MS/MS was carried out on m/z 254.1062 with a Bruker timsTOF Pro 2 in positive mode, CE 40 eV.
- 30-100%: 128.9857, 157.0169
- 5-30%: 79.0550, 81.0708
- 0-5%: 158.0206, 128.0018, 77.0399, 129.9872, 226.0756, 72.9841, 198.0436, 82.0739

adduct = [M+H-CH3OH]+
candidate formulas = C10H21ClFN3O3 (-1.4 ppm), C13H20ClN3O2 (+2.6 ppm), C11H19N5O2S (-2.8 ppm), C11H24FNO2S2 (+6.6 ppm); 22 CHNOPSFCl formulas within 10 ppm
formula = C13H20ClN3O2
smiles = CCn1ncc(Cl)c1C(=O)NC1(CCOC)CCC1
